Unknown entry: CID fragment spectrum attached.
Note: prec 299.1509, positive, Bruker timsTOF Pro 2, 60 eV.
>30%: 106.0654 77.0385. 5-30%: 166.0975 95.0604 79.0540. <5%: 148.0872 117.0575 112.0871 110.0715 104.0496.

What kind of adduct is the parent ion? [M+H]+
Formula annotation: C16H18N4O2
Structure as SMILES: Cc1n[nH]c(C)c1NC(=O)C1CC(=O)N(c2ccccc2)C1
